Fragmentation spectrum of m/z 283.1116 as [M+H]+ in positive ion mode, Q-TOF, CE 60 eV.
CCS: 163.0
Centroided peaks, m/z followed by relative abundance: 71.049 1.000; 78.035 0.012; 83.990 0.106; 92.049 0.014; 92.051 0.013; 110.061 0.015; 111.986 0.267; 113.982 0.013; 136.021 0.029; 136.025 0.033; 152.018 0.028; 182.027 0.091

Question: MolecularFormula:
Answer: C13H18N2O3S
Question: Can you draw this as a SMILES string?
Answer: COC1CCN(C(=O)c2csc(C3CCCO3)n2)C1
Question: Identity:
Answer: 4-[(3R)-3-methoxypyrrolidine-1-carbonyl]-2-(oxolan-2-yl)-1,3-thiazole
